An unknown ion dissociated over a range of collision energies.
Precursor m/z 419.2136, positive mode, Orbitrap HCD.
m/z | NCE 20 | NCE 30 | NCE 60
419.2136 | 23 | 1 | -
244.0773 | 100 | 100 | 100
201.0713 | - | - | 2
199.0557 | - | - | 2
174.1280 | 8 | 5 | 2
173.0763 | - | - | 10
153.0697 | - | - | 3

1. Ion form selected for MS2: [M+H]+
2. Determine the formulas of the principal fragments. 244.0773 C14H11FNO2+; 173.0763 C12H10F+
3. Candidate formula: C26H27FN2O2
4. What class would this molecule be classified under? Benzenoids > Benzene and substituted derivatives > Diphenylethers
5. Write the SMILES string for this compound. Cc1cc(C)cc(C2CCCN2Cc2ccc(Oc3ccc(C(N)=O)cc3F)cc2)c1
6. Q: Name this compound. Aticaprant
